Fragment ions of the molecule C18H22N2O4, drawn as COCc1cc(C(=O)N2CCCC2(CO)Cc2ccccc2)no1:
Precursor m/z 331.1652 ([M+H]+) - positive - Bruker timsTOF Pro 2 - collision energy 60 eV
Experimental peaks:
91.055 100 <C7H7+>
97.065 12 <C6H9O+>
115.056 14 <C9H7+>
116.062 9 <C9H8+>
128.062 15 <C10H8+>
129.070 18 <C10H9+>
131.086 32 <C10H11+>
140.035 14 <C6H6NO3+>
Collision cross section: 177.1
